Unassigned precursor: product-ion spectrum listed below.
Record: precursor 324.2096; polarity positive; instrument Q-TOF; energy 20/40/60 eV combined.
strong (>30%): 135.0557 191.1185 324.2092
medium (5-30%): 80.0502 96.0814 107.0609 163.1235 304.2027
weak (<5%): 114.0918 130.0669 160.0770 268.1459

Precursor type [M+H]+; M(neutral) = 324.2096 - 1.0073 = 323.2023 Da.
Candidate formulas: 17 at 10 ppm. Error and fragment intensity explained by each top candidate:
C17H29N3OS -2.5 ppm, 92%
C18H30NO2P +2.8 ppm, 94%
C17H26FN3O2 +4.4 ppm, 100%
C20H25N3O +7.9 ppm, 94%
C17H26FN3O2 explains m/z 304.2027 as C17H26N3O2+, a fragment for which C20H25N3O has no subformula.
Top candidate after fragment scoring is C17H26FN3O2 at +4.4 ppm with RDBE 6.
Consistent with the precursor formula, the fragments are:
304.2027 C17H26N3O2+, loss of hydrogen fluoride (FH)
163.1235 C10H15N2+, loss of C7H12FNO2
135.0557 C7H7N2O+, loss of C10H20FNO
107.0609 C6H7N2+, loss of C11H20FNO2
96.0814 C6H10N+, loss of C11H17FN2O2
The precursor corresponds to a C17H26FN3O2 species with structure C(C)(C)Cn1ncc(C(=O)N2CCCC(F)(CO)C2)c1C1CC1.
